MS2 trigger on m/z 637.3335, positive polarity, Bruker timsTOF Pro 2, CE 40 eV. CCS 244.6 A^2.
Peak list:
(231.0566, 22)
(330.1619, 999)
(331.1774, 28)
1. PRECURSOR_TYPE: [2M+Na]+
2. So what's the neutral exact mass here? 307.1718
3. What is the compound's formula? C16H25N3OS
4. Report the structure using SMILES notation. Cc1ccc(SC(C(=O)N2CCCCC2C)C(C)C)nn1
